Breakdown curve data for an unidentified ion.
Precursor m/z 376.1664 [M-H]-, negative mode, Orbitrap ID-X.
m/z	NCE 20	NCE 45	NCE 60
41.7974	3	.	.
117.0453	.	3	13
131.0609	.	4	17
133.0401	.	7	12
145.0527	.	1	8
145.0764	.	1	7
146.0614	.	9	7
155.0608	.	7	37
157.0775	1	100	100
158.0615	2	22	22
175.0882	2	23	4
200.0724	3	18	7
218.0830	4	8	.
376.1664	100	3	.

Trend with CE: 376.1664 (C22H22N3O3-) dominant early, 157.0775 (C10H9N2-) dominant late.
Fragments: 200.0724 C12H10NO2-; 175.0882 C10H11N2O-; 158.0615 C10H8NO-; 157.0775 C10H9N2-; 155.0608 C10H7N2-; 133.0401 C7H5N2O-; 131.0609 C8H7N2-; 117.0453 C7H5N2-
Formula: C22H23N3O3
Smiles: O=C1Cc2cc(CCCC(=O)Nc3ccccc3N3CCCC3=O)ccc2N1
